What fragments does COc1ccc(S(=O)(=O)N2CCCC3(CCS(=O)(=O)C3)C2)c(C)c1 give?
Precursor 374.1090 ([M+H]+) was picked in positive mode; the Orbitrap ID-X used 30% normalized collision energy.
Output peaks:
S (>30%): 121.065	139.075	185.027
M (5-30%): 137.060
W (<5%): 188.074	203.038
